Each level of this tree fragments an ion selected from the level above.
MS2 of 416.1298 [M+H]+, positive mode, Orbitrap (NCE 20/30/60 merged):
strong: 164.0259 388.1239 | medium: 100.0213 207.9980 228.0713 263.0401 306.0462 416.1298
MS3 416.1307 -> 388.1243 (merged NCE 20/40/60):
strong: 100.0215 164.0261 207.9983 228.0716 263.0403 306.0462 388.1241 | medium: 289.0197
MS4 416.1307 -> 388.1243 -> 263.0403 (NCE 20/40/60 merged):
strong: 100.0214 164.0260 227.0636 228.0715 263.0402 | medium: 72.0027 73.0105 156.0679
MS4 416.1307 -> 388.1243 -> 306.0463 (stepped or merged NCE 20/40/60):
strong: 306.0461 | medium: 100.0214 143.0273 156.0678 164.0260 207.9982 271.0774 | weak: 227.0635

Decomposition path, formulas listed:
C20H23ClN5OS+ -(N2)-> C20H23ClN3OS+
Molecular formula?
C20H22ClN5OS
Putative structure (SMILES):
C1CCC(NC(=O)c2sc(-c3nnn(-c4ccc(Cl)cc4)c3C)nc2C)CC1
Compound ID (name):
2-[1-(4-chlorophenyl)-5-methyl-1H-1,2,3-triazol-4-yl]-N-cyclohexyl-4-methyl-1,3-thiazole-5-carboxamide
